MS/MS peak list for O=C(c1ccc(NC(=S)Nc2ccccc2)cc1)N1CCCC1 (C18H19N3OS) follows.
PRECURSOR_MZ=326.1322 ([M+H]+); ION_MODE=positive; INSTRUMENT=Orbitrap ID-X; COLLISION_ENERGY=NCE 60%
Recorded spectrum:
<mass_to_charge>55.054 94.065 95.049 98.060 120.044 134.006 136.021 137.005 146.096 162.001 191.118 233.074</mass_to_charge>
<RelativeIntensity>11 5 2 9 12 4 3 10 2 100 2 8</RelativeIntensity>
<annotation>"C4H7+" "C6H8N+" "" "C5H8NO+" "C7H6NO+" "C7H4NS+" "C7H6NS+" "" "C10H12N+" "C8H4NOS+" "C11H15N2O+" "C12H13N2OS+"</annotation>
